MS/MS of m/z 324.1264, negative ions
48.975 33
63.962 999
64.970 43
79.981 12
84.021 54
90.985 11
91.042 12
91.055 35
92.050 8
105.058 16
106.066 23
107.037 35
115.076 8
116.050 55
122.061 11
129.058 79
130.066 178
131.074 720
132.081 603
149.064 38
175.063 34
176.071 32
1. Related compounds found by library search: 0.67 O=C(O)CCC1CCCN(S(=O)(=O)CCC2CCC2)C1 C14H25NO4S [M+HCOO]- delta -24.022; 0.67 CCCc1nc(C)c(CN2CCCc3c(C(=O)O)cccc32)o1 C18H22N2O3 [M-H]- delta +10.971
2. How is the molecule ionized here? [M-H]-
3. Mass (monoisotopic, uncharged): 325.1348
4. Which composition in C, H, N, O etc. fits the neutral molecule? C16H23NO4S
5. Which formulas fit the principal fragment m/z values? 132.081 C9H10N-; 131.074 C9H9N-; 130.066 C9H8N-; 129.058 C9H7N-; 116.050 C8H6N-; 84.021 C4H4O2-; 64.970 HO2S-; 63.962 O2S-
6. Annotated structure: c1(NS(=O)(=O)CCC(C)(C)C)ccc(C2CC2C(=O)O)cc1
7. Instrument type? Orbitrap ID-X
8. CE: NCE 60
